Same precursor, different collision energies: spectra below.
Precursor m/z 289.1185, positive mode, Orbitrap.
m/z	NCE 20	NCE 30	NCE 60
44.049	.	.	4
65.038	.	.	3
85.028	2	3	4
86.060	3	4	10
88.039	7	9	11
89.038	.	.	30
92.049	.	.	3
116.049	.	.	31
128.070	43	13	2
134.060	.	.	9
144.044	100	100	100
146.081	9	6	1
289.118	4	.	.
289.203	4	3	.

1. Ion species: [M+H]+
2. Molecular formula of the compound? C15H16N2O4
3. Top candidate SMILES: c1(C(=O)N2CCOC(CC(=O)O)C2)cc2ccccc2[nH]1
